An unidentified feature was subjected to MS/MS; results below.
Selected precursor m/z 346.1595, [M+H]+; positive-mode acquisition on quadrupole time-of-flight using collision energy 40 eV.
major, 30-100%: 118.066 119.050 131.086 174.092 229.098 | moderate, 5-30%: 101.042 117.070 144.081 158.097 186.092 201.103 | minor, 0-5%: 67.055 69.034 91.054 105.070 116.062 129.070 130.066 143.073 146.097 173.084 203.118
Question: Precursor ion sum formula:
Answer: C18H24N3O2S+
Question: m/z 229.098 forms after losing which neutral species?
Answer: C5H11NS
Question: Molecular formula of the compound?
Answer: C18H23N3O2S
Question: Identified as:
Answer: 3-{2-[2-(4-methylphenyl)-1,3-oxazol-4-yl]ethyl}-1-(thian-4-yl)urea
Question: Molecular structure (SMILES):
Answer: Cc1ccc(-c2nc(CCNC(=O)NC3CCSCC3)co2)cc1
